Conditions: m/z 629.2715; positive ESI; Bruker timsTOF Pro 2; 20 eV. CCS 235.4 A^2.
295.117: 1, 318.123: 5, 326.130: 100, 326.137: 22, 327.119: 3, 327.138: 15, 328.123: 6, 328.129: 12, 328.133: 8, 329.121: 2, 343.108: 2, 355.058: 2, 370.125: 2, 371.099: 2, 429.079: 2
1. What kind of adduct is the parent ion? [2M+Na]+
2. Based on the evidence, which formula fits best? C16H21N3OS
